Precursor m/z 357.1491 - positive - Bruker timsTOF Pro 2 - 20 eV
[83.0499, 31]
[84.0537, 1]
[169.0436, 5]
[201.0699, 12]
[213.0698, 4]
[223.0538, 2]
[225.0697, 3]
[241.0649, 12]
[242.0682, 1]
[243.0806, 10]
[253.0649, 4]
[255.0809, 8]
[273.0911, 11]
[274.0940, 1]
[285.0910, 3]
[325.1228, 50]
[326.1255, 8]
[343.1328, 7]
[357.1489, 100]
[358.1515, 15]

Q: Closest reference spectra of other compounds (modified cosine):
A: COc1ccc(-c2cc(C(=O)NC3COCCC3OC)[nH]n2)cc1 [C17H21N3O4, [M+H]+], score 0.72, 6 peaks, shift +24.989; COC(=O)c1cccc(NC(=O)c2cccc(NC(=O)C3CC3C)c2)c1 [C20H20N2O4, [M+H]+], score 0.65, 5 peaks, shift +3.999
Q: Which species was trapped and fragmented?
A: [M+H]+
Q: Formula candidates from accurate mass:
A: C16H24N2O5S (+3.5 ppm), C19H18F2N4O (-8.5 ppm), C16H21FN2O6 (+9.7 ppm); 76 CHNOPSFCl formulas within 10 ppm
Q: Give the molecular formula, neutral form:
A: C16H24N2O5S
Q: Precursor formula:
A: C16H25N2O5S+
Q: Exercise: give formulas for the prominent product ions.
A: 343.1328 C15H23N2O5S+, 325.1228 C15H21N2O4S+, 273.0911 C11H17N2O4S+, 255.0809 C11H15N2O3S+, 243.0806 C10H15N2O3S+, 241.0649 C10H13N2O3S+, 169.0436 C7H9N2OS+, 83.0499 C5H7O+
Q: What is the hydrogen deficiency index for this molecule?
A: 6
Q: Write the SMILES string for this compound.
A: COC(=O)c1nc(NC(=O)CCOC2CCOCC2)sc1C(C)C
Q: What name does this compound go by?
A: methyl 2-[3-(oxan-4-yloxy)propanamido]-5-(propan-2-yl)-1,3-thiazole-4-carboxylate
